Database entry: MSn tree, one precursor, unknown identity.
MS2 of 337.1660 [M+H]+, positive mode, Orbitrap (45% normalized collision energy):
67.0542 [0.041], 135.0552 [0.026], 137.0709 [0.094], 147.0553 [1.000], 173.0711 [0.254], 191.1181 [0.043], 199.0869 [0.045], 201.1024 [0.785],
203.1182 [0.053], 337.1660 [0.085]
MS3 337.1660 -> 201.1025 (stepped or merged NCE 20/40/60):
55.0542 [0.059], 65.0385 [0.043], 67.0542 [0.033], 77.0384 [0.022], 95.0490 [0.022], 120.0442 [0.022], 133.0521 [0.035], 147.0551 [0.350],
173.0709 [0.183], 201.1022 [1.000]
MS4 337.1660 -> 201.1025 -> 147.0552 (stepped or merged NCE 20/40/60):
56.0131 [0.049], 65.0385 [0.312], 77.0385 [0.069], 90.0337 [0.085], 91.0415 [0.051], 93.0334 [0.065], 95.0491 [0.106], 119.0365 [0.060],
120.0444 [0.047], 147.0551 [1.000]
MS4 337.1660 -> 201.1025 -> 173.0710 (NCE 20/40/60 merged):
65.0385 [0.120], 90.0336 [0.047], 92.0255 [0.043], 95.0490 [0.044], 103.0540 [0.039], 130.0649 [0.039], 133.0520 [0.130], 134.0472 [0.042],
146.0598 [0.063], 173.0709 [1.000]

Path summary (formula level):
C19H21N4O2+ -(C7H8N2O)-> C12H13N2O+ -(C4H6)-> C8H7N2O+
C19H21N4O2+ -(C7H8N2O)-> C12H13N2O+ -(C2H4)-> C10H9N2O+
Molecular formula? C19H20N4O2
Suggested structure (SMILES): c1ccc2oc(N3CCC(COc4ccc(C5CC5)nn4)C3)nc2c1
